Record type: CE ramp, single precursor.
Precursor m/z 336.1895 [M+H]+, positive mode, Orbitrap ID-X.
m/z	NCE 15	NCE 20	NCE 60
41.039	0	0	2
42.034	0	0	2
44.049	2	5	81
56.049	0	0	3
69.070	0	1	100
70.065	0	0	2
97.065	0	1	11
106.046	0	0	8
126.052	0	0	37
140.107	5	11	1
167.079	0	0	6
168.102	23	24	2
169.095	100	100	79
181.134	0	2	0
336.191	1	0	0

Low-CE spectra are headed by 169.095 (C6H12F3N2+); high-CE spectra are headed by 69.070 (C5H9+).
1. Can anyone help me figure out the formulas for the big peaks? 169.095 C6H12F3N2+; 168.102 C9H14NO2+; 140.107 C8H14NO+; 126.052 C4H7F3N+; 97.065 C6H9O+; 69.070 C5H9+; 44.049 C2H6N+
2. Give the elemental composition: C15H24F3N3O2
3. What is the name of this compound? N-{1-oxo-1-[4-(2,2,2-trifluoroethyl)piperazin-1-yl]propan-2-yl}cyclopentanecarboxamide
4. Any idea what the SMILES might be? CC(NC(=O)C1CCCC1)C(=O)N1CCN(CC(F)(F)F)CC1
